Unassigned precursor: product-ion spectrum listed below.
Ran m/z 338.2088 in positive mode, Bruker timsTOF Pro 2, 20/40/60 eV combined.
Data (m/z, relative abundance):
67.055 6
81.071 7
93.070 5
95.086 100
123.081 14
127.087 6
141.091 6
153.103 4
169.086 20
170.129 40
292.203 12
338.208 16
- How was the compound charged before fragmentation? [M+H]+
- Neutral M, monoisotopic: 337.2002
- Calculated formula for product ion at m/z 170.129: C8H16N3O+
- How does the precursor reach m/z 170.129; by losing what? C9H12O3
- Formula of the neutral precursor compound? C17H27N3O4
- Give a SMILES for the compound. CC(NC(=O)CC1CCC(C(=O)O)CC1)c1nc(C(C)(C)C)no1
